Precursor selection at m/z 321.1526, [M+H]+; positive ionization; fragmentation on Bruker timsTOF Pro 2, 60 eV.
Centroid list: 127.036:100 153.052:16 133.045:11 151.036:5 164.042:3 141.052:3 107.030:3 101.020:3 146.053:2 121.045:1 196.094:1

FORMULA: C16H18F2N4O
NAME: 1-[3-(2,5-difluorophenyl)piperidin-1-yl]-3-(1H-1,2,3-triazol-1-yl)propan-1-one
SMILES: C1C(c2cc(F)ccc2F)CCCN1C(=O)CCn1ccnn1
